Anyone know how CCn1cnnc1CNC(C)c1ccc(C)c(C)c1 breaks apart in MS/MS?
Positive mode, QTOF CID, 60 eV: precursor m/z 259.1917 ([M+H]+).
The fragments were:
LARGE (30-100%): [70.041 [C2H4N3+] 77.039 [C6H5+] 79.055 91.055 [C7H7+] 105.070 [C8H9+] 115.055 [C9H7+] 117.070 [C9H9+]]
MEDIUM (5-30%): [133.101 [C10H13+]]
Collision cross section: 236.4
